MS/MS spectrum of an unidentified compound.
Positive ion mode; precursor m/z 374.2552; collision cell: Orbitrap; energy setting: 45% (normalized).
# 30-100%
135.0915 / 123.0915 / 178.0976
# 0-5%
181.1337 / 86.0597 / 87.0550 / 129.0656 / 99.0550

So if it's [M+H]+, the molecule itself is 374.2552 - 1.0073 = 373.2479 Da.
Mass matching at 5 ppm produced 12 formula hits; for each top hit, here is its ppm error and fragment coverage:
C20H31N5O2 +0.4 ppm, 100%
C17H32FN5O3 -2.7 ppm, 83%
C15H32ClN9 +2.7 ppm, 95%
C18H36N3O3P -4.0 ppm, 83%
Peak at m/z 181.1337: consistent with C10H17N2O+ from C20H31N5O2, impossible for C15H32ClN9.
Assigned: C20H31N5O2; ppm error +0.4; rings + double bonds 8.
Consistent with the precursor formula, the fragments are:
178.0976 C9H12N3O+, loss of C11H20N2O
135.0915 C8H11N2+, loss of C12H21N3O2
123.0915 C7H11N2+, loss of C13H21N3O2
Substructures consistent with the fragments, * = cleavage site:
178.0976 *C(=O)NCc1cnc2n1CCCC2
135.0915 *Cc1cnc2n1CCCC2
123.0915 *c1cnc2n1CCCC2
Output: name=1-acetyl-N-({5H,6H,7H,8H-imidazo[1,2-a]pyridin-3-yl}methyl)-1,4-diazaspiro[5.5]undecane-4-carboxamide; formula=C20H31N5O2; smiles=CC(=O)N1CCN(C(=O)NCc2cnc3n2CCCC3)CC12CCCCC2
